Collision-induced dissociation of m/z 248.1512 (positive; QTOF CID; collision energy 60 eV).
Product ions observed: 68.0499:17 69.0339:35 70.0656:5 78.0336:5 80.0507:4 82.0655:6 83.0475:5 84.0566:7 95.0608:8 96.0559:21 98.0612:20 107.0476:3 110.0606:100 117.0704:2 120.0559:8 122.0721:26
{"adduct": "[M+H]+", "formula": "C12H17N5O", "rdbe": "7", "groups": "secondary amine", "smiles": "Cc1nc(CNC2CCc3ncnn3C2)oc1C"}
